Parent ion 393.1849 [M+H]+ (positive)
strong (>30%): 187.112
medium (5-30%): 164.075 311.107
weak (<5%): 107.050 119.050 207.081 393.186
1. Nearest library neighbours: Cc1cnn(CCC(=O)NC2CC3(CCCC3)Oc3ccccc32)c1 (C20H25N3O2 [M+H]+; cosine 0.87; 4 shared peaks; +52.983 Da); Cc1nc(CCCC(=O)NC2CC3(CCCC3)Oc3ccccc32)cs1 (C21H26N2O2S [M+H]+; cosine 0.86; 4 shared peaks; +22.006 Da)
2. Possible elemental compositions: C20H28N2O4S (+1.6 ppm), C18H30F2N2OS2 (+2.2 ppm), C13H23ClF2N10 (+3.2 ppm), C23H24F4O (+3.3 ppm); 102 CHNOPSFCl formulas within 10 ppm
3. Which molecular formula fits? C20H28N2O4S
4. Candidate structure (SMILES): CC1CCS(=O)(=O)CCN1C(=O)NC1CC2(CCCC2)Oc2ccccc21
5. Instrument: Bruker timsTOF Pro 2
6. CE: 20 eV
7. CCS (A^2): 191.9
